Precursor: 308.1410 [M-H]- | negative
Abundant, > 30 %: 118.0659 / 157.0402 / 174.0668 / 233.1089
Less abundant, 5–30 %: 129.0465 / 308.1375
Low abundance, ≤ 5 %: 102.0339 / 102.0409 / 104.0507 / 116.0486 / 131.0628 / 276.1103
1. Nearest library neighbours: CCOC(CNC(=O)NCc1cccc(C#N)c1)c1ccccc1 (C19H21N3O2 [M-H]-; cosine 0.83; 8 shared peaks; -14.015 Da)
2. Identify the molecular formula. C18H19N3O2
3. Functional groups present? methoxy; nitrile; urea; benzene ring
4. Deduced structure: c1cccc(C(CNC(=O)NCc2ccc(C#N)cc2)OC)c1
5. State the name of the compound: 3-[(4-cyanophenyl)methyl]-1-(2-methoxy-2-phenylethyl)urea
6. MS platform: Bruker timsTOF Pro 2
7. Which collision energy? 20 eV
8. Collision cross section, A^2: 179.7
